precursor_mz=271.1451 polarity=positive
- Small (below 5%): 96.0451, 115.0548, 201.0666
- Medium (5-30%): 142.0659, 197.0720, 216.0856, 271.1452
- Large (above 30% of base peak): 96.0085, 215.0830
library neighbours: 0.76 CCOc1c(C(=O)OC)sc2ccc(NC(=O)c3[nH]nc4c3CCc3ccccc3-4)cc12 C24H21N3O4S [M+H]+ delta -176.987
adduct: [M+H]+
neutral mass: 270.1368
candidate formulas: C13H19FN2O3 (-0.5 ppm), C16H18N2O2 (+3.7 ppm), C11H18F4N2O (+8.5 ppm), C11H16F2N6 (-9.7 ppm); 20 CHNOPSFCl formulas within 10 ppm
formula: C16H18N2O2
fragments: 215.0830 C12H11N2O2+; 197.0720 C12H9N2O+; 142.0659 C10H8N+; 96.0451 C5H6NO+; 96.0085 C4H2NO2+
smiles: CC1CC(C)(C)N(C(=O)c2cocn2)c2ccccc21
instrument: Bruker timsTOF Pro 2
collision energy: 20/40/60 eV combined
ccs: 155.6
